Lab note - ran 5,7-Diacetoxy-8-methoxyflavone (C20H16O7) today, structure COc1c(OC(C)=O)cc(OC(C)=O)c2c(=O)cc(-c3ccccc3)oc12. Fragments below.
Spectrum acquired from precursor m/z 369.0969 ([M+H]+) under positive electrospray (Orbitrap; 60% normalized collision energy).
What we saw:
strong (>30%): 270.052
medium (5-30%): 285.076
weak (<5%): 253.049
